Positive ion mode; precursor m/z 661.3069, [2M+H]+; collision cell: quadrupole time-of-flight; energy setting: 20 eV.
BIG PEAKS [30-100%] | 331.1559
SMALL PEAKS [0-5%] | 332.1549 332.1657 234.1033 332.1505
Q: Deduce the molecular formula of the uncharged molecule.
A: C17H19FN4O2
Q: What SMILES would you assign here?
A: Cc1noc(C)c1CNC(=O)NCCc1c[nH]c2cc(F)ccc12
